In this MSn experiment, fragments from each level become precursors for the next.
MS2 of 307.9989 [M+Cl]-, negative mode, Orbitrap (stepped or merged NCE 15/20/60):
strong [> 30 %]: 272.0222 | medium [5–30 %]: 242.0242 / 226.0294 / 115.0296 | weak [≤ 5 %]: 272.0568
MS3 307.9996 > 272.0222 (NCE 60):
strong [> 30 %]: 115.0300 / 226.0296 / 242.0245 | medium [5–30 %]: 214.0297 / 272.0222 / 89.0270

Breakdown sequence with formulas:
C13H8Cl2N3O2- -(ClH)-> C13H7ClN3O2-
1. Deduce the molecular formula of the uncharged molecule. C13H8ClN3O2
2. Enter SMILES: O=[N+]([O-])c1ccc2nc(-c3ccc(Cl)cc3)[nH]c2c1
